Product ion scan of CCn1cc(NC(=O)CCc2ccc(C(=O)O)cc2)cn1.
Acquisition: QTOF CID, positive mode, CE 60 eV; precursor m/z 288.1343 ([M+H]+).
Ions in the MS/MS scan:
m/z 68.0503, intensità 3 | m/z 77.0391, intensità 94 | m/z 79.0548, intensità 33 | m/z 81.0445, intensità 2 | m/z 83.0486, intensità 4
m/z 90.0468, intensità 5 | m/z 91.0548, intensità 9 | m/z 95.0611, intensità 11 | m/z 96.0560, intensità 8 | m/z 102.0472, intensità 4
m/z 103.0546, intensità 100 | m/z 105.0703, intensità 32 | m/z 107.0496, intensità 95 | m/z 115.0541, intensità 3 | m/z 131.0498, intensità 30
m/z 135.0446, intensità 25
CCS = 164.6
